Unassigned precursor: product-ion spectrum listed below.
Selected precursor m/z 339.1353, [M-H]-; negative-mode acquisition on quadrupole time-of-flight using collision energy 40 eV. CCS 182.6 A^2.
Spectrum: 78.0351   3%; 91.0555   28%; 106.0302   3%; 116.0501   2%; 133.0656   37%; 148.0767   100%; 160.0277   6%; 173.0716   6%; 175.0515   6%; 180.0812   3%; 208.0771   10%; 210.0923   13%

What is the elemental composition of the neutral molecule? C19H20N2O4. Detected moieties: carboxylic acid, amide, benzene ring, pyridine. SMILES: Cc1cc(C(=O)O)cc(C(=O)N(C)C2CCOC2c2cccnc2)c1.
